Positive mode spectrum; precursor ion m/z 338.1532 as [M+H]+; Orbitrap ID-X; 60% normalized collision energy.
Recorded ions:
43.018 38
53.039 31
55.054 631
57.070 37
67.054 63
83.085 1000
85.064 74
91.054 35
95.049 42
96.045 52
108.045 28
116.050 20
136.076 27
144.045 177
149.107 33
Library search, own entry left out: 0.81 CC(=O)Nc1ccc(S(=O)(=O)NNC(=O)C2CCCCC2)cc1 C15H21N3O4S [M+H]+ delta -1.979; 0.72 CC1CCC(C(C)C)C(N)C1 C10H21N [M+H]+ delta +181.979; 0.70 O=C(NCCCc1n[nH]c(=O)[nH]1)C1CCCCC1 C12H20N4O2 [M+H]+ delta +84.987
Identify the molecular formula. C18H24ClNO3
Which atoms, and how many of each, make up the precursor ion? C18H25ClNO3+
Which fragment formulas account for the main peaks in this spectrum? 144.045 C9H6NO+; 96.045 C5H6NO+; 95.049 C6H7O+; 91.054 C7H7+; 67.054 C5H7+; 57.070 C4H9+; 55.054 C4H7+; 43.018 C2H3O+
Predicted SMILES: O=C(Nc1cc(Cl)ccc1OCC1CCCO1)C1CCCCC1
